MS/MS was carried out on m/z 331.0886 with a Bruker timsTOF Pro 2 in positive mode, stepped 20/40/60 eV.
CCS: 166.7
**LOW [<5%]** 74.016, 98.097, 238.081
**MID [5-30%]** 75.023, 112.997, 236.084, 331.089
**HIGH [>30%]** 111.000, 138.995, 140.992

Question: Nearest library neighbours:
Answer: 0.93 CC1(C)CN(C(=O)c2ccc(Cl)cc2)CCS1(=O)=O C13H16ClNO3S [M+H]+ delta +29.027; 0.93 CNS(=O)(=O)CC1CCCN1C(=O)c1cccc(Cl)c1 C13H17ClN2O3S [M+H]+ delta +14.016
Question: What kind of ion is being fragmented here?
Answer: [M+H]+
Question: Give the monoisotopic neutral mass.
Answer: 330.0805
Question: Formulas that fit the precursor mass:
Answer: C8H14F3N6O3P (-1.2 ppm), C14H19ClN2O3S (+2.5 ppm), C14H22Cl2F2S (+7.8 ppm), C13H18ClF3O4 (-9.8 ppm); 86 CHNOPSFCl formulas within 10 ppm
Question: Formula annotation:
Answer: C14H19ClN2O3S
Question: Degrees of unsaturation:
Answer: 6
Question: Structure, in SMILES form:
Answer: c1cccc(Cl)c1C(=O)N1CCCCC1CNS(C)(=O)=O
